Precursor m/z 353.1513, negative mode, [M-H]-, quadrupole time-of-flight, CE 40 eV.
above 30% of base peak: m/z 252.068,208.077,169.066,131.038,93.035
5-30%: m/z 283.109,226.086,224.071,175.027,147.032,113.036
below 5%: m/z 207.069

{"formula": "C20H22N2O4", "name": "N-[2-(3-hydroxypiperidin-1-yl)-2-oxoethyl]-4-phenoxybenzamide", "smiles": "O=C(NCC(=O)N1CCCC(O)C1)c1ccc(Oc2ccccc2)cc1"}
